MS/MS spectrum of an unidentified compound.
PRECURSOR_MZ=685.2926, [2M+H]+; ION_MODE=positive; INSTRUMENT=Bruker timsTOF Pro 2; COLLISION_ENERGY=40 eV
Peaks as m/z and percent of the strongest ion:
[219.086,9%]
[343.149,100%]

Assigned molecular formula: C14H17F3N6O
Putative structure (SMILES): n1oc(C2CCC2)nc1CN1CCn2c(nnc2CC(F)(F)F)C1
